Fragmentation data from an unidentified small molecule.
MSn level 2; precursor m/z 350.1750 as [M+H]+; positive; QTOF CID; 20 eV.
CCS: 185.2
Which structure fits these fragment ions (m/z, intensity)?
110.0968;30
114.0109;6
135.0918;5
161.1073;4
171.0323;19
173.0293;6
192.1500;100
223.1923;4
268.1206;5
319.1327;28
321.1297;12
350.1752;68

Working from [M+H]+: M = 350.1750 - 1.0073 = 349.1677 Da.
Within 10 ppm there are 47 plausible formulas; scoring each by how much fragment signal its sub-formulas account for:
C12H21F2N7O3 +0.9 ppm, 81%
C14H27N3O5S +1.7 ppm, 83%
C17H24ClN5O +2.2 ppm, 88%
C16H24N5O2P +2.8 ppm, 88%
C15H20FN7O2 +4.2 ppm, 85%
Tied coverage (C17H24ClN5O / C16H24N5O2P). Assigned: C17H24ClN5O | +2.2 ppm | RDBE 8
Product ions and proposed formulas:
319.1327 C16H20ClN4O+, loss of methylamine (CH5N)
268.1206 C13H19ClN3O+, loss of C4H6N2
223.1923 C12H23N4+, loss of C5H2ClNO
192.1500 C11H18N3+, loss of C6H7ClN2O
171.0323 C7H8ClN2O+, loss of C10H17N3
161.1073 C10H13N2+, loss of C7H12ClN3O
135.0918 C8H11N2+, loss of C9H14ClN3O
110.0968 C7H12N+, loss of C10H13ClN4O
Structural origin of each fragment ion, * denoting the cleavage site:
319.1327 *CCCC(CN(C)C(=O)c1cc(Cl)c[nH]1)C(*)c1ccnn1C
268.1206 *C1C(CN(C)C(=O)c2cc(Cl)c[nH]2)CCCN1C
223.1923 *N(C)CC1CCCN(C)C1c1ccnn1C
192.1500 *CC1CCCN(C)C1c1ccnn1C
The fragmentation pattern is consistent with CN(CC1CCCN(C)C1c1ccnn1C)C(=O)c1cc(Cl)c[nH]1, formula C17H24ClN5O.
